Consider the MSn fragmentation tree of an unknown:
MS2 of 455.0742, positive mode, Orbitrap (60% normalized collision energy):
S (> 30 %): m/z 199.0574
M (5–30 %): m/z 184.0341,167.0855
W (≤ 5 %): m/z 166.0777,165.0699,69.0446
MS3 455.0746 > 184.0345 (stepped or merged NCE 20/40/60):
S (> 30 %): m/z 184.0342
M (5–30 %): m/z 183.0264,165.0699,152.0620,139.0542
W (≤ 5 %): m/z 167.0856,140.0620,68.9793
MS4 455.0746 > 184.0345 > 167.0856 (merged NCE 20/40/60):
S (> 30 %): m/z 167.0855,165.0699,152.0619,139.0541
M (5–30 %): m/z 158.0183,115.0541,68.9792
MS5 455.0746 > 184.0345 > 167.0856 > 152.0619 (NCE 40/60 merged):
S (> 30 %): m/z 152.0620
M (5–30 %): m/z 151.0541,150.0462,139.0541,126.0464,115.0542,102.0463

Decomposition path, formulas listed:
C24H21Cl2N2OS+ -(C12H13Cl2N2O)-> C12H8S+
Adduct: [M+H]+
Formula: C24H20Cl2N2OS
Smiles: Clc1ccc(C(Cn2ccnc2)OCc2ccc(Sc3ccccc3)cc2)c(Cl)c1
Name: Fenticonazole
